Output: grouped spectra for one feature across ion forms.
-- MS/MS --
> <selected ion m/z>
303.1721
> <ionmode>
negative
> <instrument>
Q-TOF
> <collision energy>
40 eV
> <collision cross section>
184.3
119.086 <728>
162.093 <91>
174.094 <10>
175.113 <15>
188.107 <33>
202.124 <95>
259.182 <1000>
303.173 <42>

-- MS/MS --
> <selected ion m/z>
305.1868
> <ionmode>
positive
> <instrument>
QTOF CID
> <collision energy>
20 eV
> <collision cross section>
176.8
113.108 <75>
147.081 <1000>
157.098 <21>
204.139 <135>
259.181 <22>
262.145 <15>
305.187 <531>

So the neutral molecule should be 304.1794 from 303.1721 as [M-H]-, 304.1795 from 305.1868 as [M+H]+.
{"formula": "C17H24N2O3", "fragments": "from the [M+H]+ precursor, 204.139 C13H18NO+; 147.081 C10H11O+; 113.108 C6H13N2+", "smiles": "CC(C)c1ccc(C(=O)N2CCCN(CC(=O)O)CC2)cc1"}
